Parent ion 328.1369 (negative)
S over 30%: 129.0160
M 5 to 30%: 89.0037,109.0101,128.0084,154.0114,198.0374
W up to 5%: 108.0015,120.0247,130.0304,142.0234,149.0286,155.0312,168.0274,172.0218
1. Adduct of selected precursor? [M-H]-
2. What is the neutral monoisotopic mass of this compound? 329.1439
3. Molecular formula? C16H21F2NO4
4. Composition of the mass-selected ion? C16H20F2NO4-
5. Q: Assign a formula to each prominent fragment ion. 154.0114 C7H2F2NO-, 129.0160 C6H3F2O-, 109.0101 C6H2FO-
6. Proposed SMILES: O=C(NC(CO)C(O)C1CCCCC1)c1ccc(O)c(F)c1F
7. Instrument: Bruker timsTOF Pro 2
8. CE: 60 eV
9. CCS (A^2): 178.7
